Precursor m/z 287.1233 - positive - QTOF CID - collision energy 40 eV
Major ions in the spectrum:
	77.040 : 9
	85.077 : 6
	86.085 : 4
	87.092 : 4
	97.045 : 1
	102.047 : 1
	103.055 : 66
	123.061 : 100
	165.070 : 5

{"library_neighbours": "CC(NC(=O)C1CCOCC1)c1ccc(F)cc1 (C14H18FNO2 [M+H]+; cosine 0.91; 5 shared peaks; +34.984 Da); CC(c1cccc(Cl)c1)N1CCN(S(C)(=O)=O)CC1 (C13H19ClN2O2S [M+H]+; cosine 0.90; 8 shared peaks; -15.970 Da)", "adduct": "[M+H]+", "formula": "C13H19FN2O2S", "fragments": "123.061 C8H8F+, 103.055 C8H7+, 85.077 C4H9N2+", "smiles": "CC(c1ccc(F)cc1)N1CCN(S(C)(=O)=O)CC1"}
